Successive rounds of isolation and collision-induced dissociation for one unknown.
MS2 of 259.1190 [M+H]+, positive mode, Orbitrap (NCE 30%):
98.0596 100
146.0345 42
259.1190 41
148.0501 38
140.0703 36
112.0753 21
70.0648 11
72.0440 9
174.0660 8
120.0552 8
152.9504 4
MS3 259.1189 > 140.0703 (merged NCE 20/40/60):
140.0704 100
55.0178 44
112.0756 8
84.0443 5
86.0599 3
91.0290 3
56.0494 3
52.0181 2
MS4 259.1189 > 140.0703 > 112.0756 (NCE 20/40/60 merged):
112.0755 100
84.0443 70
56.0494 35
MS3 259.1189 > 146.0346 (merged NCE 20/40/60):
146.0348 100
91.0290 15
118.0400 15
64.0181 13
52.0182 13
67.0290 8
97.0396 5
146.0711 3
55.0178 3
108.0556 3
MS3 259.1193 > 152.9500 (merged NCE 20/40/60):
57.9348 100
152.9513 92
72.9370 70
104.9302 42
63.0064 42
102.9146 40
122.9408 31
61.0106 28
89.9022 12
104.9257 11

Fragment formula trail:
C13H15N4O2+ -(C6H5N3)-> C7H10NO2+ -(CO)-> C6H10NO+
C13H15N4O2+ -(C6H11NO)-> C7H4N3O+
Q: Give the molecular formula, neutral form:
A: C13H14N4O2
Q: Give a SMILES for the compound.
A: O=C(c1cnn2ccncc12)N1CCOCC12CC2
